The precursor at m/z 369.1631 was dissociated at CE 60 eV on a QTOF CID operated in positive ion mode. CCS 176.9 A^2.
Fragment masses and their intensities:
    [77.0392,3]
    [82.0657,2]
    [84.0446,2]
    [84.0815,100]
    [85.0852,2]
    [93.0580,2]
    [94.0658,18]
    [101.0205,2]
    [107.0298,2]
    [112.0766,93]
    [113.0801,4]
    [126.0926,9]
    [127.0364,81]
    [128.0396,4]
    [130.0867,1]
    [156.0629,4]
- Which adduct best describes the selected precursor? [M+H]+
- Write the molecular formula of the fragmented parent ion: C18H23F2N2O4+
- Molecular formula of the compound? C18H22F2N2O4
- Unsaturation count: 8
- Present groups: carboxylic acid; amide; benzene ring; piperidine; aryl fluoride
- Top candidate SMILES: C1CC(C(=O)N(CCC(=O)O)Cc2cccc(F)c2F)CCN1C(C)=O
- Identified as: 3-[1-(1-acetylpiperidin-4-yl)-N-[(2,3-difluorophenyl)methyl]formamido]propanoic acid
